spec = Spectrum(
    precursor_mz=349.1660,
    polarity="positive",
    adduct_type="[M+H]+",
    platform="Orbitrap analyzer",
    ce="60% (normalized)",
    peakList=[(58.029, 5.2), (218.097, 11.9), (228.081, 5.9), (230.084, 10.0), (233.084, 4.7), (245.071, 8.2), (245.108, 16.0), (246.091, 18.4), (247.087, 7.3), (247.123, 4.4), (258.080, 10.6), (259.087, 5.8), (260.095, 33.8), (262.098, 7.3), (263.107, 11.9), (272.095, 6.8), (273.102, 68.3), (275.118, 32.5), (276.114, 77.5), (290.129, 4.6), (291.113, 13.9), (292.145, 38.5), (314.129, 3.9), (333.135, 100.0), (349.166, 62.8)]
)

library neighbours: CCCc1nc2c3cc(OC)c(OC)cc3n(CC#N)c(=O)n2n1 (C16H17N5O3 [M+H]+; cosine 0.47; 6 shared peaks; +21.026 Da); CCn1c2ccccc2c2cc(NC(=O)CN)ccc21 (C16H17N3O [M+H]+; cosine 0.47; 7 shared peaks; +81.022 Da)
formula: C20H20N4O2
fragments: 333.135 C19H17N4O2+, 292.145 C18H18N3O+, 276.114 C17H14N3O+, 273.102 C18H13N2O+, 260.095 C17H12N2O+
smiles: CCc1c(-c2ccc(C(=O)NC)nc2)cnc(N)c1-c1ccc(O)cc1
